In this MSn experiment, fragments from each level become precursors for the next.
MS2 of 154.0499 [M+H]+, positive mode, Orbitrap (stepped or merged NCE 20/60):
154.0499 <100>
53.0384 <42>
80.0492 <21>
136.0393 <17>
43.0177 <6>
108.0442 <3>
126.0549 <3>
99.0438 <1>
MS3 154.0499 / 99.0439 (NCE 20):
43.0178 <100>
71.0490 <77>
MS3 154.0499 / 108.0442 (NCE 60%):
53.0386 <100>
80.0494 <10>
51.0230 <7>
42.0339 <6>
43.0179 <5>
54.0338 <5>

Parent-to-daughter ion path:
C7H8NO3+, minus C2HNO gives C5H7O2+
C7H8NO3+, minus CH2O2 gives C6H6NO+
Formula: C7H7NO3
Smiles: Cc1ccc(C(=O)O)c(=O)[nH]1
Name: 2-Hydroxy-6-methylnicotinic acid
